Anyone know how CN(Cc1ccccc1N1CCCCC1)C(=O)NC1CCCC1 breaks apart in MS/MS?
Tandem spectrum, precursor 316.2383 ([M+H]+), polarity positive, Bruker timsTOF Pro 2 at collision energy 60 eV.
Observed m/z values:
<118.0660, 1.00> <146.0973, 0.61> <174.1286, 0.51> <91.0550, 0.48> <131.0736, 0.38>
<130.0659, 0.25> <117.0583, 0.18> <144.0816, 0.12>
Collision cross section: 177.8
